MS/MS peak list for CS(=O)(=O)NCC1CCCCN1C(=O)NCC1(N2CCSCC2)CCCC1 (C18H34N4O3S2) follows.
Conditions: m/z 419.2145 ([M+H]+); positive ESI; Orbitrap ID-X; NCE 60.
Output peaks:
tall [>30%]: m/z 193.1006 [C7H17N2O2S+] 98.0961 [C6H12N+] 141.1020 [C7H13N2O+] 104.0526 [C4H10NS+]
medium [5-30%]: m/z 81.0696 [C6H9+] 115.1228 [C6H15N2+] 44.0493 [C2H6N+] 76.0212 [C2H6NS+] 219.0799 [C8H15N2O3S+]
short [<5%]: m/z 84.0805 [C5H10N+] 79.0540 [C6H7+] 56.0492 [C3H6N+] 108.0112 [C2H6NO2S+]
